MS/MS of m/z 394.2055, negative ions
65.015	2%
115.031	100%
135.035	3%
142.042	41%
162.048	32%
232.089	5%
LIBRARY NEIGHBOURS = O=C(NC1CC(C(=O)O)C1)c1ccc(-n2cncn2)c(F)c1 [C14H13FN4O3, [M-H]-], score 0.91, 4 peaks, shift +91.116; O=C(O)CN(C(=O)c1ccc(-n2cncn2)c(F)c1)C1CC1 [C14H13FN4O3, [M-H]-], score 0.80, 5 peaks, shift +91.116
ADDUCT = [M-H]-
NEUTRAL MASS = 395.2121
FORMULA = C22H26FN5O
SMILES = n1cncn1-c1ccc(C(=O)NC(CN(C)Cc2ccccc2)C(C)C)cc1F
INSTRUMENT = Bruker timsTOF Pro 2
COLLISION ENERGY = 60 eV
CCS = 203.8
